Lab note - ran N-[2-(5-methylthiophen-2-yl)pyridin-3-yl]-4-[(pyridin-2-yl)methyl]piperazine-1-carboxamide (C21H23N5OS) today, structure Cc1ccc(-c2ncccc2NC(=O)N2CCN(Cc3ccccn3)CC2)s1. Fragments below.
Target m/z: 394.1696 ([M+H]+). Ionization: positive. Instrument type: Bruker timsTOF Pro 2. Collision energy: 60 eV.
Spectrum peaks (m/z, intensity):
# abundant, 30-100%
135.092 [C8H11N2+], 178.134 [C10H16N3+], 199.034 [C11H7N2S+], 217.042 [C11H9N2OS+]
# less abundant, 5-30%
92.050 [C6H6N+], 99.092 [C5H11N2+], 184.065, 202.021
Collision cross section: 182.5
